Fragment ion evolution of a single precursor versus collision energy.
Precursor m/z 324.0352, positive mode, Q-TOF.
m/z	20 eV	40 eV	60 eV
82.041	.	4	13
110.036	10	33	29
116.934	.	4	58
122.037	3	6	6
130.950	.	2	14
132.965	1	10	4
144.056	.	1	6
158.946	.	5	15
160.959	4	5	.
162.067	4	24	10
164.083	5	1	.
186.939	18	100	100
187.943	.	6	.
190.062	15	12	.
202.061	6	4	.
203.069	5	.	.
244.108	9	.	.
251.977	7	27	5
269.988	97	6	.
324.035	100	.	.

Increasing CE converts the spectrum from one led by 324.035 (C13H15BrN3O2+) to one led by 186.939 (C6H4BrO2+).
Which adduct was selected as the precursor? [M+H]+. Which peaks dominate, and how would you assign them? 269.988 C9H9BrN3O2+; 251.977 C9H7BrN3O+; 190.062 C9H8N3O2+; 186.939 C6H4BrO2+; 162.067 C8H8N3O+; 158.946 C5H4BrO+; 130.950 C4H4Br+; 116.934 C3H2Br+. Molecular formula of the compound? C13H14BrN3O2. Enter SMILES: Cc1oc(Br)cc1C(=O)Nc1ccnn1C1CCC1. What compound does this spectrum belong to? 5-bromo-N-(1-cyclobutyl-1H-pyrazol-5-yl)-2-methylfuran-3-carboxamide.
